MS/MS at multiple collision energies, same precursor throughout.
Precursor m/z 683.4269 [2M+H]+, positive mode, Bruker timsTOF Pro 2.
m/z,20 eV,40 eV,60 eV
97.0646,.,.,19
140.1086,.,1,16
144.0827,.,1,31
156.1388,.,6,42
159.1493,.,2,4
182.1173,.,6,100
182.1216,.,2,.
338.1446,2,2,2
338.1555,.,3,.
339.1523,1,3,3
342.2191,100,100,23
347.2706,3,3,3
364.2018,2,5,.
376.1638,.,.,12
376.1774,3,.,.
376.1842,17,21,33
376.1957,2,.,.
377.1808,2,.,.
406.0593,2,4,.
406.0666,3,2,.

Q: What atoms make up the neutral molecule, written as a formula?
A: C20H27N3O2
Q: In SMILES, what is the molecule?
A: c12cc[nH]c1ccc(CCNC(=O)N1CCCC3(CCOCC3)C1)c2
